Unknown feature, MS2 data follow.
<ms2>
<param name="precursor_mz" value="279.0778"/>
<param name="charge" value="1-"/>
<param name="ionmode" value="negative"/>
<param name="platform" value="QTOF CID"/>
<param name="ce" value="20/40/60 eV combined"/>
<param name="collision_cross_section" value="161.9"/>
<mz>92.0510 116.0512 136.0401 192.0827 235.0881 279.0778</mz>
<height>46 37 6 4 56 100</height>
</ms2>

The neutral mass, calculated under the [M-H]- assumption, is 279.0778 + 1.0073 = 280.0851 Da.
10 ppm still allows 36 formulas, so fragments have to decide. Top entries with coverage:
C16H12N2O3 +1.0 ppm, 100%
C13H13FN2O4 -3.1 ppm, 100%
C11H12F4N2O2 +5.7 ppm, 100%
Tie-break: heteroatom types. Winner C16H12N2O3 (+1.0 ppm, RDBE 12); runner-up C13H13FN2O4 needs more element kinds.
Fragment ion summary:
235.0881 C15H11N2O-, loss of carbon dioxide (CO2)
136.0401 C7H6NO2-, loss of C9H5NO
116.0512 C8H6N-, loss of C8H5NO3
92.0510 C6H6N-, loss of C10H5NO3
Fragment-to-structure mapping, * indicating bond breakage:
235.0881 *c1ccc(NC(=O)c2cccc3cc[nH]c23)cc1
136.0401 *Nc1ccc(C(=O)O)cc1
116.0512 *c1cccc2cc[nH]c12
92.0510 *Nc1ccc(*)cc1
This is 4-(1H-indole-7-amido)benzoic acid (C16H12N2O3): O=C(O)c1ccc(NC(=O)c2cccc3cc[nH]c23)cc1
